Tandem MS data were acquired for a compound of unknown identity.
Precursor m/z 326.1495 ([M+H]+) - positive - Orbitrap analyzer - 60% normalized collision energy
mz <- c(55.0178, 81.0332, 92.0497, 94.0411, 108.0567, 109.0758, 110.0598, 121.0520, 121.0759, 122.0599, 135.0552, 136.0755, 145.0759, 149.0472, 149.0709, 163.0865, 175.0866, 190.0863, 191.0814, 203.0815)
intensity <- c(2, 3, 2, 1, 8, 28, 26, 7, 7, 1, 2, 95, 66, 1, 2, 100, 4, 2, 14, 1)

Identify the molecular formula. C18H19N3O3. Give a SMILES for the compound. COc1ccc(N2CC(C(=O)Nc3cc(C)ccn3)CC2=O)cc1.
